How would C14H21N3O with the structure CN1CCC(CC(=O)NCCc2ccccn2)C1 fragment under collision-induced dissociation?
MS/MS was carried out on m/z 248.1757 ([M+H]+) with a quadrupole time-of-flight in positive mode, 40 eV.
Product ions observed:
Mz 126.092 Int 1000 (C7H12NO+); Mz 123.092 Int 21 (C7H11N2+); Mz 108.083 Int 28 (C7H10N+); Mz 106.066 Int 806 (C7H8N+); Mz 98.097 Int 28 (C6H12N+); Mz 96.081 Int 40 (C6H10N+); Mz 94.066 Int 65 (C6H8N+); Mz 83.073 Int 263 (C5H9N+); Mz 82.065 Int 686 (C5H8N+); Mz 78.034 Int 50 (C5H4N+)
CCS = 161.4
